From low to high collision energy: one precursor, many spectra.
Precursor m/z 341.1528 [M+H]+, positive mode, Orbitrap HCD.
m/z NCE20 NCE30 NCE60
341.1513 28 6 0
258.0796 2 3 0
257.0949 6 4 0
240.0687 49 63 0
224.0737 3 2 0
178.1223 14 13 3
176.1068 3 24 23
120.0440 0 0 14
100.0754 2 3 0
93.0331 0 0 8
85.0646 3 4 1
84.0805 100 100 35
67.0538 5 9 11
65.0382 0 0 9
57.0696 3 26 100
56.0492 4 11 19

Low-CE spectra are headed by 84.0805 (C5H10N+); high-CE spectra are headed by 57.0696 (C4H9+).
{"fragments": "240.0687 C11H14NO3S+; 178.1223 C11H16NO+; 176.1068 C11H14NO+; 120.0440 C7H6NO+; 84.0805 C5H10N+; 67.0538 C5H7+; 57.0696 C4H9+; 56.0492 C3H6N+", "formula": "C16H24N2O4S", "smiles": "CC(C)(C)C(=O)Nc1ccc(S(=O)(=O)NCC2CCCO2)cc1"}
